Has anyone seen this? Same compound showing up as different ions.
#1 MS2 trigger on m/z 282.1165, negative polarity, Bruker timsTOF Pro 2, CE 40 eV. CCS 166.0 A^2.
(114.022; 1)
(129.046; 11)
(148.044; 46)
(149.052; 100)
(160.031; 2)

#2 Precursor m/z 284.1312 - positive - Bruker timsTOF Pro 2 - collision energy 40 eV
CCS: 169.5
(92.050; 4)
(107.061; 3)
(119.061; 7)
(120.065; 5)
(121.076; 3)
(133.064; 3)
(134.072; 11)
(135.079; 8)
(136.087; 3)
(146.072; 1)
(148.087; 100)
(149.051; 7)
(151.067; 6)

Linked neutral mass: 283.1238 from 282.1165 as [M-H]-, 283.1239 from 284.1312 as [M+H]+
Formula: C15H14FN5
Fragments: from the [M+H]+ precursor, 149.051 C8H6FN2+, 148.087 C8H10N3+, 135.079 C7H9N3+, 134.072 C7H8N3+, 119.061 C7H7N2+
Smiles: Fc1cccc2[nH]c(CN3CCc4cncnc4C3)nc12
